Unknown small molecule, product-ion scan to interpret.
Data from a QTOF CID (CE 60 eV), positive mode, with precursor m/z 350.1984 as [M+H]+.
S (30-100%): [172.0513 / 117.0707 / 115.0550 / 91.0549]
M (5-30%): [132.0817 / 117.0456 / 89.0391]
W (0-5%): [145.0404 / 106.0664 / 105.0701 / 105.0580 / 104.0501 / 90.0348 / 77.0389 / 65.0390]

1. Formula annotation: C20H23N5O
2. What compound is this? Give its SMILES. CN(C)CCc1ccc(CNC(=O)c2cnn(-c3ccccc3)n2)cc1
